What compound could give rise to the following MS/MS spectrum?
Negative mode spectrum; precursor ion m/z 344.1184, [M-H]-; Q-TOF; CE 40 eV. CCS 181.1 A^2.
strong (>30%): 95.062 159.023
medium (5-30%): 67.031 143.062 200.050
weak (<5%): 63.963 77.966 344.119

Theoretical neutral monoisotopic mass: 345.1259. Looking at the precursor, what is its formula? C16H18N5O2S-. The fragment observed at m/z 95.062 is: C5H7N2-. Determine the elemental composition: C16H19N5O2S. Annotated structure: CCn1cc(S(=O)(=O)NC(C)c2cccc(-n3cccn3)c2)cn1.
